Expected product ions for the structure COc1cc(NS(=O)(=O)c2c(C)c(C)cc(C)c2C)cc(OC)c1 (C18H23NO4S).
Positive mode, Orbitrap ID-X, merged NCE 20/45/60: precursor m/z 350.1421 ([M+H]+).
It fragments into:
# m/z;Height;Annotation
91.0537;60;C7H7+
105.0693;208;
118.0770;30;C9H10+
119.0851;32;C9H11+
124.0752;174;C7H10NO+
125.0592;326;C7H9O2+
126.0670;128;
133.1008;666;C10H13+
134.1087;39;C10H14+
151.1116;79;
152.0703;196;C8H10NO2+
153.0781;328;C8H11NO2+
168.0654;42;
195.0650;98;
201.0453;33;
216.0324;38;C8H10NO4S+
286.1801;172;
350.1413;999;C18H24NO4S+
